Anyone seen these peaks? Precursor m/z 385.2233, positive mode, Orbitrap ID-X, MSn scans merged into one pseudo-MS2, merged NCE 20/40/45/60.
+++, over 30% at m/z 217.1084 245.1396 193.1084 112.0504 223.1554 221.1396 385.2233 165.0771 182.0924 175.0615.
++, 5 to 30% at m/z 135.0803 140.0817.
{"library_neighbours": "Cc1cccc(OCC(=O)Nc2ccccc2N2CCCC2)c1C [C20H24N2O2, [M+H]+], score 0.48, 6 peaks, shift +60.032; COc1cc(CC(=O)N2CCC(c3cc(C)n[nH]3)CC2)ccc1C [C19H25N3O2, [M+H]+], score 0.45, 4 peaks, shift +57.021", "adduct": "[M+H]+", "formula": "C21H28N4O3", "precursor_ion": "C21H29N4O3+", "fragments": "245.1396 C13H17N4O+, 217.1084 C11H13N4O+, 193.1084 C9H13N4O+", "rdbe": "10", "name": "N-[1-ETHYL-6-OXO-5-(PIPERIDIN-1-YL)-1,6-DIHYDROPYRIDAZIN-4-YL]-2-(4-ETHYLPHENOXY)ACETAMIDE", "smiles": "CCc1ccc(OCC(=O)Nc2cnn(CC)c(=O)c2N2CCCCC2)cc1"}
